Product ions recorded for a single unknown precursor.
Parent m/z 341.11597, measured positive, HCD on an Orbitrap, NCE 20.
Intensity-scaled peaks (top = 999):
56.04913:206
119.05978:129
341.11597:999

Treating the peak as [M+H]+ leaves a neutral of 341.11597 - 1.0073 = 340.1087 Da.
Elemental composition C18H17ClN4O (-1.2 ppm, RDBE 12), picked from 39 formulas within 5 ppm.
Product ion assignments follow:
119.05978 C7H7N2+, loss of C11H11ClN2O
56.04913 C3H6N+, loss of C15H12ClN3O
Rough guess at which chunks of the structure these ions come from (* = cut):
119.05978 *n1cnc2ccccc21
56.04913 *C1CN(*)C1
Hence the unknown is O=C(NCc1ccc(Cl)cc1)N1CC(n2cnc3ccccc32)C1, corresponding to C18H17ClN4O.
